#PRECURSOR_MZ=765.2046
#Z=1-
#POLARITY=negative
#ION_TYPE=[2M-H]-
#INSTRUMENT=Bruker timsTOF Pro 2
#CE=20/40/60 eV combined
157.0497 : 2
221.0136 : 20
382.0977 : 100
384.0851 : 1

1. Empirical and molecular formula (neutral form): C18H17N5O3S
2. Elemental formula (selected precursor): C36H33N10O6S2-
